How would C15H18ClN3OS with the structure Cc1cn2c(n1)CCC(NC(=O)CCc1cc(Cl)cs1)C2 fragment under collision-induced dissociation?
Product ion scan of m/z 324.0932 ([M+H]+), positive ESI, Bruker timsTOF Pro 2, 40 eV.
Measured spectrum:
m/z	Relative	annotation
83.0606	3	C4H7N2+
95.0607	18	C5H7N2+
96.0682	13	C5H8N2+
109.0764	26	C6H9N2+
120.0684	6	C7H8N2+
130.9722	20	C5H4ClS+
133.0765	14	C8H9N2+
135.0922	100	C8H11N2+
150.1027	5	C8H12N3+
152.1184	19	C8H14N3+
153.1027	28
324.0939	43	C15H19ClN3OS+
Ion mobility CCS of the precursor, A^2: 163.9
